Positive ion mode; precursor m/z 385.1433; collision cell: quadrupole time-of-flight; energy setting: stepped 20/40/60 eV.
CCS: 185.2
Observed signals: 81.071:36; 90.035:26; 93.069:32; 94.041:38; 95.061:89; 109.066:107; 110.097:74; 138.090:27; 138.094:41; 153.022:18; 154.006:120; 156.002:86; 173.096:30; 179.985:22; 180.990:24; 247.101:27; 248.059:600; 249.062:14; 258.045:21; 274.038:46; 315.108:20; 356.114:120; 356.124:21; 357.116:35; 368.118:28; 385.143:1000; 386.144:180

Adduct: [M+H]+
Formula: C20H21ClN4O2
Smiles: c1cncc(NC(=O)c2ccc(NC(=O)C3CC34CCNCC4)cc2Cl)c1
